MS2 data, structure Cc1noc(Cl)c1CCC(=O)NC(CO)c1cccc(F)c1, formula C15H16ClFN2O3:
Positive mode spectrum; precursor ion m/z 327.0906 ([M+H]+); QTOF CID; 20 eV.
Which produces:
91.054,5; 111.056,19; 119.050,5; 125.072,6; 130.006,22; 138.072,22; 139.056,33; 144.022,7; 153.067,12; 156.082,16; 172.017,11; 189.043,100; 309.081,10; 310.066,5; 327.092,7
